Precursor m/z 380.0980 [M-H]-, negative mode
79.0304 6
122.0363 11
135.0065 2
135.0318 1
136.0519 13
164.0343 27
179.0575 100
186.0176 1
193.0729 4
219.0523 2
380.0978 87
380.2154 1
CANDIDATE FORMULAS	C16H14F3N5O3 (+1.1 ppm), C20H22Cl2FNO (-2.5 ppm), C11H21F2NO11 (-7.8 ppm); 130 CHNOPSFCl formulas within 10 ppm
FORMULA	C16H14F3N5O3
PRECURSOR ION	C16H13F3N5O3-
RDBE	11
SMILES	Cn1c(=O)c2c(ncn2CC(=O)Nc2ccc(C(F)(F)F)cc2)n(C)c1=O
INSTRUMENT	Bruker timsTOF Pro 2
COLLISION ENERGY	stepped 20/40/60 eV
CCS	187.4
